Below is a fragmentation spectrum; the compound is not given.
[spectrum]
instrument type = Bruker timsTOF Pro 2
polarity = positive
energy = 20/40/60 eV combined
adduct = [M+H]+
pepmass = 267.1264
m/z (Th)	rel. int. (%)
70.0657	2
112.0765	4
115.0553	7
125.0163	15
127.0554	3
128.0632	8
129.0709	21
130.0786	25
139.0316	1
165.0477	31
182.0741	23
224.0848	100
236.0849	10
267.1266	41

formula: C14H19ClN2O
groups: amide; secondary amine; benzene ring; pyrrolidine; aryl chloride
smiles: CNCCC(=O)N1CCCC1c1ccccc1Cl
name: 1-[2-(2-chlorophenyl)pyrrolidin-1-yl]-3-(methylamino)propan-1-one
